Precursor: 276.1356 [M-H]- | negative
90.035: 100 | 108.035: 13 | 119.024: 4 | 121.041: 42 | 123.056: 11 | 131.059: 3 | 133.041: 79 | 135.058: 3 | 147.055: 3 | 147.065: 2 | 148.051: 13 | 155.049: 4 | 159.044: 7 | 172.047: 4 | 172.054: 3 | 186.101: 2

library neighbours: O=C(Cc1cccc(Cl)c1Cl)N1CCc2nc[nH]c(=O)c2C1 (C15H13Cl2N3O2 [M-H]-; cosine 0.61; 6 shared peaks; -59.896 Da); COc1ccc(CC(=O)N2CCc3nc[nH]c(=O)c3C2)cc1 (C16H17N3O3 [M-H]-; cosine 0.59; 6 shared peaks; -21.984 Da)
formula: C14H19N3O3
smiles: CCOc1ncnc2c1CN(C(C(=O)O)C1CC1)CC2
instrument: Bruker timsTOF Pro 2
collision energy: 60 eV
ccs: 171.2
